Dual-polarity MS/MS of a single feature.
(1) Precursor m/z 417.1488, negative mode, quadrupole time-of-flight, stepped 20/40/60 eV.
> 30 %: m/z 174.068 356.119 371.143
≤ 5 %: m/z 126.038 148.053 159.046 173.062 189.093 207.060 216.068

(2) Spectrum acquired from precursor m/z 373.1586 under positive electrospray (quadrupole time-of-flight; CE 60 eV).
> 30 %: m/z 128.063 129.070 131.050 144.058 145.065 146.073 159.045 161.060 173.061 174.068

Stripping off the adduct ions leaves 372.1506 from 417.1488 as [M+HCOO]-; 372.1513 from 373.1586 as [M+H]+.
- Chemical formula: C20H24N2O3S
- Assigned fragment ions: from the [M+HCOO]- precursor, 371.143 C20H23N2O3S-, 356.119 C19H20N2O3S-, 174.068 C11H10O2-, 173.062 C11H9O2-, 159.046 C10H7O2-
- Elucidated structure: COc1ccc2c(c1)C1(CCO2)CC1C(=O)NCc1nc(C(C)C)cs1
